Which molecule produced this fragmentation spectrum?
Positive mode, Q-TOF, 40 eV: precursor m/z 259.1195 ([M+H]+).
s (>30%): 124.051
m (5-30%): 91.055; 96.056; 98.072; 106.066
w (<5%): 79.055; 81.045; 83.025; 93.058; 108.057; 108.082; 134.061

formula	C13H14N4O2
smiles	Cc1cccc(NC(=O)C(=O)Nc2ccn(C)n2)c1
name	N-(1-methyl-1H-pyrazol-3-yl)-N'-(3-methylphenyl)ethanediamide
